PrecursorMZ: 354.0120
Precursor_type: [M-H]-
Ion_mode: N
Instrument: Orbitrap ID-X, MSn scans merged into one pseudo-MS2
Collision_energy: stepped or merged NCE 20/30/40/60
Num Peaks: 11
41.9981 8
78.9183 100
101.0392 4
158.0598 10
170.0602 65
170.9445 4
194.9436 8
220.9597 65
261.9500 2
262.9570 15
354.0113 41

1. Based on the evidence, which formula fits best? C18H14BrNO2
2. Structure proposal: c1cc(Br)cc2c1OC=CC(C(=O)NCc1ccccc1)=C2
